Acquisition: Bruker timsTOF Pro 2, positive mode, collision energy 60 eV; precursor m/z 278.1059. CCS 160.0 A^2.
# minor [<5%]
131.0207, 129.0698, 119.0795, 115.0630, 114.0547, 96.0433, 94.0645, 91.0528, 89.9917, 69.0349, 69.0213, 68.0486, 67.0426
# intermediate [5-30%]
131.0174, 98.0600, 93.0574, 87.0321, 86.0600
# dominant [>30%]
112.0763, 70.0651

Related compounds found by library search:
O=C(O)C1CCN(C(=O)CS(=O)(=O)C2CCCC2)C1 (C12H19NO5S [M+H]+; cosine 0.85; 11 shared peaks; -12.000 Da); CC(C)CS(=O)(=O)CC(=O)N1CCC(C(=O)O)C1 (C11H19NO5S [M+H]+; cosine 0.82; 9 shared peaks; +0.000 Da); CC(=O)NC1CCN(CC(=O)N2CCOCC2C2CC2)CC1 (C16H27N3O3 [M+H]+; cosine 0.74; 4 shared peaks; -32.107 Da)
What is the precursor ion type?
[M+H]+
State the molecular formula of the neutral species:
C11H19NO5S
Which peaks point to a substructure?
70.0651 = pyrrolinium (proline/pyrrolidine immonium)
Which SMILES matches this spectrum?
C1CN(C(=O)CS(=O)(=O)C(C)(C)C)CC1C(=O)O
